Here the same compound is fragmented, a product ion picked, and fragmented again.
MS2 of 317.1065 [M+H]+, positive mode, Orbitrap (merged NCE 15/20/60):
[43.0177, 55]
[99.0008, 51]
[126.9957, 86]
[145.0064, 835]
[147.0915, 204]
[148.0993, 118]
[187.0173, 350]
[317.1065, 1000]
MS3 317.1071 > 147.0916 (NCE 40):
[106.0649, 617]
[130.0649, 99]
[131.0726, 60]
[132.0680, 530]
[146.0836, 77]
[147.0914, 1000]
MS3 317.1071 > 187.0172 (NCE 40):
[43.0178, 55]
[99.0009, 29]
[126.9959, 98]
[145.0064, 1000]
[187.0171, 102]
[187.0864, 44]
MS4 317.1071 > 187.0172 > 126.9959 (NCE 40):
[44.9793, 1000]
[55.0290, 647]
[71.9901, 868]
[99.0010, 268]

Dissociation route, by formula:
C15H17N4O2S+ -(C6H6N2O2S)-> C9H11N2+
Neutral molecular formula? C15H16N4O2S. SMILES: CC(=O)Nc1nc(C(=O)Nc2ccc3c(c2)N(C)CC3)cs1.
